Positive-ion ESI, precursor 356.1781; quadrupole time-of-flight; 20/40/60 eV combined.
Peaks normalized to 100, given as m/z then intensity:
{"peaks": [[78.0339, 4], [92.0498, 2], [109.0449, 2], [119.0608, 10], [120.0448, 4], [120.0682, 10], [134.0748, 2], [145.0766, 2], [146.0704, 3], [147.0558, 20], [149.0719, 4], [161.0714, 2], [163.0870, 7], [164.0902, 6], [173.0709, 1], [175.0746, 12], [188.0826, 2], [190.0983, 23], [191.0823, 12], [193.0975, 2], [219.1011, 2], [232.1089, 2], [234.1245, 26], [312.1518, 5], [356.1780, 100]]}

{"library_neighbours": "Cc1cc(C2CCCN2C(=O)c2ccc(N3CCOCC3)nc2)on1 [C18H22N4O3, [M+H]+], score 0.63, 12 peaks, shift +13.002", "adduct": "[M+H]+", "candidate_formulas": "C14H28Cl2FN5 (+0.7 ppm), C11H25N5O8 (+1.4 ppm), C20H22FN3O2 (+3.4 ppm), C18H30NO2PS (-7.5 ppm); 47 CHNOPSFCl formulas within 10 ppm", "formula": "C20H22FN3O2", "fragments": "234.1245 C12H16N3O2+; 191.0823 C10H11N2O2+; 147.0558 C8H7N2O+", "smiles": "O=C(NC1CC(c2ccccc2F)C1)c1ccc(N2CCOCC2)nc1", "name": "6-(morpholin-4-yl)-N-[(1r,3r)-3-(2-fluorophenyl)cyclobutyl]pyridine-3-carboxamide"}
